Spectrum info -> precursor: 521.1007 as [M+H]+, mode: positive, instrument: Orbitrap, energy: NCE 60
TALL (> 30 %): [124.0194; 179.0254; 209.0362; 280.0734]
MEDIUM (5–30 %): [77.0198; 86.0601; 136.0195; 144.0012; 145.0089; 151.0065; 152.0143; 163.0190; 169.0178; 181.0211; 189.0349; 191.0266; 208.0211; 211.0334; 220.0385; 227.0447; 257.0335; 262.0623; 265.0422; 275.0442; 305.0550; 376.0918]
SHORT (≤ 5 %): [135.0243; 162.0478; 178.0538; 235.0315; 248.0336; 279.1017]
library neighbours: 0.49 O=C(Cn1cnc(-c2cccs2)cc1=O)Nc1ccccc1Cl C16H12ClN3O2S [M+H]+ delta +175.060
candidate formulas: C21H18ClF5N4O4 (-0.5 ppm), C13H25ClF4N6O5S2 (-3.5 ppm), C22H16N8O6S (+4.0 ppm), C14H23ClF5N4O7P (+4.1 ppm), C20H21F4N4O4PS (-4.4 ppm); 326 CHNOPSFCl formulas within 5 ppm
formula: C21H18ClF5N4O4
groups: amide, alcohol, benzene ring, trifluoromethyl, aryl fluoride, aryl chloride
smiles: CCn1c(CO)nn(-c2cc(OC(C)C(F)(F)F)c(C(=O)Nc3c(F)cccc3Cl)cc2F)c1=O
